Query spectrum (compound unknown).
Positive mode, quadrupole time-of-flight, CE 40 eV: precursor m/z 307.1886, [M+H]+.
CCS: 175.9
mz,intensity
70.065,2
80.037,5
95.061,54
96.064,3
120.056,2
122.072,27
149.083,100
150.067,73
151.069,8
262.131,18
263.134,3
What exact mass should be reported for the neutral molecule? 306.1804. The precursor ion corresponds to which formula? C14H23N6O2+. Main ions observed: 262.131 C12H16N5O2+; 150.067 C7H8N3O+; 149.083 C7H9N4+; 122.072 C6H8N3+; 95.061 C5H7N2+; 80.037 C4H4N2+. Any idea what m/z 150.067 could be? C7H8N3O+. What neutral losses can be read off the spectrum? C2H7N (dimethylamine or ethylamine) to 262.131. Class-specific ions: 70.065 = pyrrolinium (proline/pyrrolidine immonium). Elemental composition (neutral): C14H22N6O2. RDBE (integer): 7. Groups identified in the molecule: amide; aniline nitrogen; urea; pyrrolidine. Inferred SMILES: CCNC(=O)N1CCC(NC(=O)c2cnc(N(C)C)cn2)C1.
